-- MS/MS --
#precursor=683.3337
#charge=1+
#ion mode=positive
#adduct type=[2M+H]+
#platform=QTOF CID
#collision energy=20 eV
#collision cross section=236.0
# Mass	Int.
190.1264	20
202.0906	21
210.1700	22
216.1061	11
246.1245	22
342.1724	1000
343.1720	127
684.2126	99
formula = C20H23NO4
fragments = 342.1724 C20H24NO4+
name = 7-[3-(3-ethylphenoxy)-2-hydroxypropoxy]-1,2,3,4-tetrahydroquinolin-2-one
smiles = CCc1cccc(OCC(O)COc2ccc3c(c2)NC(=O)CC3)c1
